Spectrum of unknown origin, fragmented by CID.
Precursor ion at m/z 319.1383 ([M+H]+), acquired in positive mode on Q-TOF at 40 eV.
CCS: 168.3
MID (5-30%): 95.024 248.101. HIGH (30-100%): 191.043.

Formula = C13H17F3N4O2
Smiles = n1cc(C(=O)N2CCCNC(=O)C2C)cn1CCC(F)(F)F
